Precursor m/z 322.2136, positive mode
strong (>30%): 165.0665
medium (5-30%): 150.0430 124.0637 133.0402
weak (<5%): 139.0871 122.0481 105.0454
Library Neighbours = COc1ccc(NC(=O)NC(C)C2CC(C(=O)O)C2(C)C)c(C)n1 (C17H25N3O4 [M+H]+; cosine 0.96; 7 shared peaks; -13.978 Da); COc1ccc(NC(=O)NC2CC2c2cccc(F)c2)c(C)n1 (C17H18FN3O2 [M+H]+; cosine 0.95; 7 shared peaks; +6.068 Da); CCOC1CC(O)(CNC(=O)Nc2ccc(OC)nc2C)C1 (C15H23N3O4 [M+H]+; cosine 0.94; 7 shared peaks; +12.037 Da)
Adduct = [M+H]+
Candidate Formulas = C17H27N3O3 (+3.4 ppm), C17H27F4N (-5.1 ppm), C22H27NO (-9.2 ppm); 15 CHNOPSFCl formulas within 10 ppm
Formula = C17H27N3O3
Fragments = 165.0665 C8H9N2O2+; 150.0430 C7H6N2O2+; 124.0637 C6H8N2O+
Groups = methoxy; urea; pyridine
Smiles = COc1ccc(NC(=O)NC2CCOC(CC(C)C)C2)c(C)n1
Instrument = Bruker timsTOF Pro 2
Collision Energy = 40 eV
Ccs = 190.2
